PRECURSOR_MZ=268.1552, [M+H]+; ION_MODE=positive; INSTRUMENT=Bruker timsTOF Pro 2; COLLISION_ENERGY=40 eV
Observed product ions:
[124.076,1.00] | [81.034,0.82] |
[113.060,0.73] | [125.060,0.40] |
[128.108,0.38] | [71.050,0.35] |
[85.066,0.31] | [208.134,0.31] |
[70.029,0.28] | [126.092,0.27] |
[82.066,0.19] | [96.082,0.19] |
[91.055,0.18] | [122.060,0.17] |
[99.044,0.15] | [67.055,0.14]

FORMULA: C14H21NO4
SMILES: C(=O)(C1CCC1C(=O)OC)N1CCOCC2(CC2)C1
NAME: methyl 2-{5-oxa-8-azaspiro[2.6]nonane-8-carbonyl}cyclobutane-1-carboxylate
